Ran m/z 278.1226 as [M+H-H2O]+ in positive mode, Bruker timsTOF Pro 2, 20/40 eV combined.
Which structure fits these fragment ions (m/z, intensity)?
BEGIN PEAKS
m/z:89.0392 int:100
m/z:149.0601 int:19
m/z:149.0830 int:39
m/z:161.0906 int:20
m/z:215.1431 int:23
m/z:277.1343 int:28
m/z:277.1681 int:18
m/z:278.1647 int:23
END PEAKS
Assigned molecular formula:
C15H21NO3S
Annotation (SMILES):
COCc1ccc(C(=O)N2CCC(C)S(=O)CC2)cc1
Name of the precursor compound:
4-[4-(methoxymethyl)benzoyl]-7-methyl-1lambda4,4-thiazepan-1-one
